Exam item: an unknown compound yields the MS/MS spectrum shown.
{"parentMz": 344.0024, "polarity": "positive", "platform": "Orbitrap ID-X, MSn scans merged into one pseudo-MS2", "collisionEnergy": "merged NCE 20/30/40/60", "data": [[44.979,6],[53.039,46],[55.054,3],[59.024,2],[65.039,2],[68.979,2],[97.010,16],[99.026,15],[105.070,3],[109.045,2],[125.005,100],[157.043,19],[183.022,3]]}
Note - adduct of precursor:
[M+H]+
Molecular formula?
C13H11Cl2N3O2S
Compound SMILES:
c1(Cl)ccc(NC(=O)NNC(=O)c2sccc2C)cc1Cl
